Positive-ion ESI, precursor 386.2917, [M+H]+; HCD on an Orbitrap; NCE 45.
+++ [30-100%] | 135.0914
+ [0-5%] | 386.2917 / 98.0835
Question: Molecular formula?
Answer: C22H35N5O
Question: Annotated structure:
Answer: CN1CCN(CC#CCOC2CCN(Cc3c4c(nn3C)CCC4)CC2)CC1
